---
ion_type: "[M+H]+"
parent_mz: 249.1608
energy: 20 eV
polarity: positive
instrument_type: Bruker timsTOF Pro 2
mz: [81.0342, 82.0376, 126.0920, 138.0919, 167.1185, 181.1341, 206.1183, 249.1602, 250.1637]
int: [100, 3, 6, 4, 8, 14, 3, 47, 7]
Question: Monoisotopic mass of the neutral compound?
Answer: 248.1525
Question: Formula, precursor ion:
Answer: C14H21N2O2+
Question: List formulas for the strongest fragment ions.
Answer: 181.1341 C10H17N2O+; 167.1185 C9H15N2O+; 81.0342 C5H5O+
Question: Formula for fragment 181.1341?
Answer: C10H17N2O+
Question: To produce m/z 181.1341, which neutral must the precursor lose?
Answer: C4H4O
Question: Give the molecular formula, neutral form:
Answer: C14H20N2O2
Question: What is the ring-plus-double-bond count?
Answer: 6
Question: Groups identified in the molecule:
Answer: amide; tertiary amine; furan
Question: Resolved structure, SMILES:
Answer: C1CN(Cc2ccco2)CCN(C(=O)C2CC2)C1
